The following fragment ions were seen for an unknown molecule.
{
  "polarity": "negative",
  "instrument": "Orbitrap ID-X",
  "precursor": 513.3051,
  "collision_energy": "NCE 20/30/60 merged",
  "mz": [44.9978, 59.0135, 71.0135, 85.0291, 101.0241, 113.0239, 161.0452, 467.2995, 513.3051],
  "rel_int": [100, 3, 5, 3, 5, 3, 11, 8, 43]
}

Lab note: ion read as [M+HCOO]-, so M = 513.3051 - 44.9982 = 468.3069 Da.
Mass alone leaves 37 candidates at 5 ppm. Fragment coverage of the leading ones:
C25H47F3S2 -0.5 ppm, 100%
C19H41FN6O6 -0.6 ppm, 100%
C23H36N10O -1.0 ppm, 100%
C26H44O7 -3.9 ppm, 100%
Coverage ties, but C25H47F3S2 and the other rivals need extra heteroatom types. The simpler C26H44O7 is right (-3.9 ppm; RDBE 5).
Diagnostic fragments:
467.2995 C26H43O7-, loss of formic acid from the adduct (CH2O2)
161.0452 C6H9O5-, loss of C21H36O4
101.0241 C4H5O3-, loss of C23H40O6
71.0135 C3H3O2-, loss of C24H42O7
44.9978 CHO2-, loss of C26H44O7
Substructure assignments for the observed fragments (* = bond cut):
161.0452 *C1OC(CO)C(O)C(O)C1O
101.0241 *C(O)C(O)C(*)CO
71.0135 *C(O)C(*)CO
Hence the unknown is CC1(O)CC23CCC4C(C)(C)C(OC5OC(CO)C(O)C(O)C5O)CCC4(C)C2CCC1C3, corresponding to C26H44O7.
Which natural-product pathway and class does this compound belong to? Terpenoids / Diterpenoids
Organism(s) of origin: Smallanthus macvaughii
